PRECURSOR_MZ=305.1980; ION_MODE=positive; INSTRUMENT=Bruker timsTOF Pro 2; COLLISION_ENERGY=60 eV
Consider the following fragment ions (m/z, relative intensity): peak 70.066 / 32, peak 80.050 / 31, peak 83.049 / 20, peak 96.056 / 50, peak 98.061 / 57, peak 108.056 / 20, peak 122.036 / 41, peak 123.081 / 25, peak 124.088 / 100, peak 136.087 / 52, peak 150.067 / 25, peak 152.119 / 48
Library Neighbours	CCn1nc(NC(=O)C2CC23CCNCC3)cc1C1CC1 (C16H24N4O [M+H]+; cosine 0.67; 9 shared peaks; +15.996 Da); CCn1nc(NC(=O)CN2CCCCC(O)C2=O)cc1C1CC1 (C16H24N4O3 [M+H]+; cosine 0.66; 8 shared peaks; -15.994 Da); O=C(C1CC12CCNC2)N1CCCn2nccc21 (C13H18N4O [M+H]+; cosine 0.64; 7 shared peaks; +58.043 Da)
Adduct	[M+H]+
Formula	C16H24N4O2
Precursor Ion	C16H25N4O2+
Fragments	152.119 C8H14N3+; 150.067 C7H8N3O+; 136.087 C7H10N3+; 124.088 C6H10N3+; 98.061 C5H8NO+; 83.049 C5H7O+; 80.050 C5H6N+; 70.066 C4H8N+
Smiles	CCC(=O)N1CCC(C(=O)Nc2cc(C3CC3)n(CC)n2)C1
